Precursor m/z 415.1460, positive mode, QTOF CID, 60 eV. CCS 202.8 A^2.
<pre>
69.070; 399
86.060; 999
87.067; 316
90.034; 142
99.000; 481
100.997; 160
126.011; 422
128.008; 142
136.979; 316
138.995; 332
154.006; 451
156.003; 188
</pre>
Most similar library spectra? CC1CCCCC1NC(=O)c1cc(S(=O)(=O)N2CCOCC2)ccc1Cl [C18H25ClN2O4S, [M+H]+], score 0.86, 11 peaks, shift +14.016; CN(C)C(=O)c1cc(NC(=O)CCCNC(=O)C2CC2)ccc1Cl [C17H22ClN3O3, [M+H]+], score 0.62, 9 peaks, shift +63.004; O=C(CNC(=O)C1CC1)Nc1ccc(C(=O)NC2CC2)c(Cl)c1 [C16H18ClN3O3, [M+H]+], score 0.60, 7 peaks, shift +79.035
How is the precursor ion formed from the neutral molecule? [M+H]+
What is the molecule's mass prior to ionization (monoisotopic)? 414.1380
Formulas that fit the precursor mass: C17H21ClF2N6O2 (+1.1 ppm), C19H27ClN2O4S (+1.7 ppm), C20H25F3N2S2 (-5.8 ppm), C16H28Cl2F4O3 (+8.6 ppm), C22H23ClN2O4 (+9.9 ppm); 185 CHNOPSFCl formulas within 10 ppm
Formula: C19H27ClN2O4S
Can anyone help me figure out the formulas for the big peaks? 154.006 C7H5ClNO+, 126.011 C6H5ClN+, 86.060 C4H8NO+
SMILES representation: O=C(NC1CCCCCCC1)c1cc(S(=O)(=O)N2CCOCC2)ccc1Cl
Compound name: 2-chloro-N-cyclooctyl-5-(morpholine-4-sulfonyl)benzamide
